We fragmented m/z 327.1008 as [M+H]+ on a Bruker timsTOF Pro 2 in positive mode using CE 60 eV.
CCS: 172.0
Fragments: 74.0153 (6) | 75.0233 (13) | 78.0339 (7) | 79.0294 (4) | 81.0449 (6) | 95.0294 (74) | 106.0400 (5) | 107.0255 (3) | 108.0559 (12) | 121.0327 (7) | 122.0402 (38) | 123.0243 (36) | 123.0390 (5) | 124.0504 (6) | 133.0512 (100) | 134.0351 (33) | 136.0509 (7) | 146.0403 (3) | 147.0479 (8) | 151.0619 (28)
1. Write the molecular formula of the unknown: C15H11FN6O2
2. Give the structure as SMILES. c1cc(F)ccc1-c1nc(Cn2cnc3c(cnn3C)c2=O)no1
